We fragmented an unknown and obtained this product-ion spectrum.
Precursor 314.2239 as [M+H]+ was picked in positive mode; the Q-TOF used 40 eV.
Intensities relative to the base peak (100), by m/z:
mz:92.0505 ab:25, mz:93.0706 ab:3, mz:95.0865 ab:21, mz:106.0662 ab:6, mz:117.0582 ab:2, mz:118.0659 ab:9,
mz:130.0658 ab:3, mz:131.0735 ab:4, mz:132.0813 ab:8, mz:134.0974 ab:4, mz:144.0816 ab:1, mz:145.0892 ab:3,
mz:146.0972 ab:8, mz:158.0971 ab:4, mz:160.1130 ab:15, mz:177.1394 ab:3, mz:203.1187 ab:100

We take [M+H]+, so the intact neutral weighs 314.2239 - 1.0073 = 313.2166 Da.
The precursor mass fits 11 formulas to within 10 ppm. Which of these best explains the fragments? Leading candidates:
C19H27N3O +3.9 ppm, 100%
C9H25F2N9O +5.1 ppm, 60%
C12H24FN9 +8.8 ppm, 51%
In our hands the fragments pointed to C19H27N3O: +3.9 ppm, RDBE 8.
Explaining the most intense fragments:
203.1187 C12H15N2O+, loss of C7H13N
160.1130 C11H14N+, loss of C8H14N2O
146.0972 C10H12N+, loss of C9H16N2O
132.0813 C9H10N+, loss of C10H18N2O
118.0659 C8H8N+, loss of C11H20N2O
95.0865 C7H11+, loss of C12H17N3O
92.0505 C6H6N+, loss of C13H22N2O
Putative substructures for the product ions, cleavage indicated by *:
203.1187 *C(=O)N1CCC(Cc2cccnc2)CC1
160.1130 *CCC(CC*)Cc1cccnc1
95.0865 *C1CCCC12CC2
92.0505 *Cc1cccnc1
The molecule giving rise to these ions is O=C(NC1CCCC12CC2)N1CCC(Cc2cccnc2)CC1 (C19H27N3O).
Remember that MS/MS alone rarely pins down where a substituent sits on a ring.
